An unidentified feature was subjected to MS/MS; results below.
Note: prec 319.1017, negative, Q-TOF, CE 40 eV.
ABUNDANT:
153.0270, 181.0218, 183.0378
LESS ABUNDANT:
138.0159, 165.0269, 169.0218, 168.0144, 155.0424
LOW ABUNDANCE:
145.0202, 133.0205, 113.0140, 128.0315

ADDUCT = [M-H]-
FORMULA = C15H14F2N4O2
SMILES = C(=O)(Cc1ccn(CC)n1)N1CC(=O)Nc2cc(F)c(F)cc21
